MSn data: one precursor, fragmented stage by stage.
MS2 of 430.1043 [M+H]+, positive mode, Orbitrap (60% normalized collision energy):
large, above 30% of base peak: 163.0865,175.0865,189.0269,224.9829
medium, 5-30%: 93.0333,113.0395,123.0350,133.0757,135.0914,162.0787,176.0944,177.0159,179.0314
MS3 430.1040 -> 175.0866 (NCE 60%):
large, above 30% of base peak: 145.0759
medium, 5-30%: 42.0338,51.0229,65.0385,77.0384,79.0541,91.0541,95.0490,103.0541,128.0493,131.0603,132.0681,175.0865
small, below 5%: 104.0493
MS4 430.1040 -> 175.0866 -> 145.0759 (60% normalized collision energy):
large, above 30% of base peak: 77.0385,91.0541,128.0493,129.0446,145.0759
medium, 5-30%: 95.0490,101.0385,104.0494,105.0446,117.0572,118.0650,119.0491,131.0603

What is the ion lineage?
C18H19F3N3O4S+ -(C8H8F3NO3S)-> C10H11N2O+ -(CH2O)-> C9H9N2+
FORMULA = C18H18F3N3O4S
SMILES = Cc1nn(CCNS(=O)(=O)c2ccc(OC(F)(F)F)cc2)c(C)c1-c1ccco1
